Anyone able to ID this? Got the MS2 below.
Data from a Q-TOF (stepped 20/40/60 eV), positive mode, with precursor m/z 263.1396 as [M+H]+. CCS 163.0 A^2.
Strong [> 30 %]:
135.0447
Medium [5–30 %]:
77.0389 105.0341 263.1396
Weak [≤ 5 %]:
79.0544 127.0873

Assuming [M+H]+, subtracting the adduct gives 263.1396 - 1.0073 = 262.1323 Da for the neutral.
Tolerance 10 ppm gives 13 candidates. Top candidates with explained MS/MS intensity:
C7H18N8OS -0.4 ppm, 95%
C14H18N2O3 +2.2 ppm, 100%
C9H19ClN6O +5.5 ppm, 83%
C7H15FN8O2 +8.1 ppm, 95%
Fragment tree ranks C14H18N2O3 first (+2.2 ppm, RDBE 7).
Explained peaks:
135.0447 C8H7O2+, loss of C6H12N2O; methylenedioxybenzyl or methoxybenzoyl
105.0341 C7H5O+, loss of C7H14N2O2
79.0544 C6H7+, loss of C8H12N2O3
77.0389 C6H5+, loss of C8H14N2O3; phenyl
Fragmentation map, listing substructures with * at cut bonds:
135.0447 *Cc1ccc2c(c1)OCO2
The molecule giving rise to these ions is CN(Cc1ccc2c(c1)OCO2)C(=O)C1CCNC1 (C14H18N2O3).
